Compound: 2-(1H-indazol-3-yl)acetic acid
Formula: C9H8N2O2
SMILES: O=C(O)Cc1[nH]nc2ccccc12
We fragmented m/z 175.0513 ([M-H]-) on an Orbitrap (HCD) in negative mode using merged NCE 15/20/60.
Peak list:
INTENSE, >30%: 131.0608 | MODERATE, 5-30%: 117.0453,145.0400 | FAINT, <5%: 44.9978,102.0345,130.0532
